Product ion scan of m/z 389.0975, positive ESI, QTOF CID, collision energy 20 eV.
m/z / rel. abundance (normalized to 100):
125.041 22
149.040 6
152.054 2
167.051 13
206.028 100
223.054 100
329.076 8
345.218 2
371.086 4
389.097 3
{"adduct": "[M+H]+", "formula": "C19H17FN2O4S", "smiles": "c1cc(F)ccc1C(CC(=O)O)NC(=O)c1ccc2c(c1)NC(=O)C(C)S2"}
